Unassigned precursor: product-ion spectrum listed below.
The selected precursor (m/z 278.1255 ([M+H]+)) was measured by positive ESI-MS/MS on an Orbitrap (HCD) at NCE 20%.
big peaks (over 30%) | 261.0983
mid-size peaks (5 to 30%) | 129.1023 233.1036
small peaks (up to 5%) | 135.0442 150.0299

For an [M+H]+ ion, the uncharged species has mass 278.1255 - 1.0073 = 277.1182 Da.
8 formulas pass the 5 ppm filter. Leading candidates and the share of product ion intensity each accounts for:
C7H18F3N5OS -0.7 ppm, 96%
C9H16FN5O4 -1.5 ppm, 96%
C12H15N5O3 +2.6 ppm, 100%
C9H19ClF3N3O +4.9 ppm, 82%
The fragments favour C12H15N5O3 (+2.6 ppm; RDBE 8).
Sub-formulas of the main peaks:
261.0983 C12H13N4O3+, loss of ammonia (H3N)
233.1036 C11H13N4O2+, loss of formamide (or NH3 + CO) (CH3NO)
150.0299 C6H4N3O2+, loss of C6H12N2O
129.1023 C6H13N2O+, loss of C6H3N3O2
Putative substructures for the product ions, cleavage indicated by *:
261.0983 *C(=O)c1nccnc1C(=O)N1CC(=O)N(C)C(C)C1
233.1036 *c1nccnc1C(=O)N1CC(=O)N(C)C(C)C1
150.0299 *C(=O)c1nccnc1C(N)=O
129.1023 *N1CC(=O)N(C)C(C)C1
What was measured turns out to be CC1CN(C(=O)c2nccnc2C(N)=O)CC(=O)N1C, i.e. C12H15N5O3.
